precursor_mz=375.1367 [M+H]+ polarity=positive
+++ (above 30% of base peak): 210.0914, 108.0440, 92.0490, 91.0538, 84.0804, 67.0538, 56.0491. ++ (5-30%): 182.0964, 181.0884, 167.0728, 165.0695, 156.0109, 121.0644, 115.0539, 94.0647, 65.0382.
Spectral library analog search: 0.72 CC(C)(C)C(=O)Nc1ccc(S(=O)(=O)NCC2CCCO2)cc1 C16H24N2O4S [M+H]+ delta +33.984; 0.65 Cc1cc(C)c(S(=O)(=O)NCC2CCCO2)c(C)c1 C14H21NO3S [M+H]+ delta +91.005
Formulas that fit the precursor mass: C19H22N2O4S (-1.6 ppm), C19H28ClFS2 (-2.9 ppm), C11H21ClF2N6O4 (+3.6 ppm), C16H23FN2O5S (-4.7 ppm), C12H27N2O7PS (+4.7 ppm); 61 CHNOPSFCl formulas within 5 ppm
Best-fit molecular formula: C19H22N2O4S
Label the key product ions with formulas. 210.0914 C14H12NO+, 92.0490 C6H6N+, 91.0538 C7H7+, 84.0804 C5H10N+, 56.0491 C3H6N+
Give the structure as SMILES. O=C(Cc1ccccc1)Nc1ccc(S(=O)(=O)NCC2CCCO2)cc1
What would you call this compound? 2-phenyl-N-(4-{[(tetrahydro-2-furanylmethyl)amino]sulfonyl}phenyl)acetamide
Instrument: Orbitrap ID-X
Which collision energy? 60% (normalized)
